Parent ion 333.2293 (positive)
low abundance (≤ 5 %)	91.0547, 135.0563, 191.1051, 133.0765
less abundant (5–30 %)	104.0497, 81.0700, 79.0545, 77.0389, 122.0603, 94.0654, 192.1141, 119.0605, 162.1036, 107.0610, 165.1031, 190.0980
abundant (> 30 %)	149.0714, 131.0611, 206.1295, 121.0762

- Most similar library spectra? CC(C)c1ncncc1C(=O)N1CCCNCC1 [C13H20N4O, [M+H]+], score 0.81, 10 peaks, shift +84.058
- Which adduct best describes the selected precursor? [M+H]+
- Which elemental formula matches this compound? C18H28N4O2
- Which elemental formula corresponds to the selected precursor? C18H29N4O2+
- Fragment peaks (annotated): 206.1295 C11H16N3O+, 149.0714 C8H9N2O+, 131.0611 C8H7N2+
- Hydrogen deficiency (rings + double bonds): 7
- Elucidated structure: C1CC2(CCO1)CCN(C(=O)c1cncnc1C(C)C)CCN2C
- Which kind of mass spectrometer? Bruker timsTOF Pro 2
- CE: 60 eV
- Collision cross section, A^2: 179.8
